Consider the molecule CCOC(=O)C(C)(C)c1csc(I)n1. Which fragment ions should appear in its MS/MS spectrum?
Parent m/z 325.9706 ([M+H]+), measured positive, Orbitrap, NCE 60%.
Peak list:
58.995:41 65.038:187 66.046:126 70.995:28 91.054:35 97.010:30 98.018:33 99.026:132 124.021:39 125.029:57 140.016:27 223.903:132 241.913:82 251.934:999
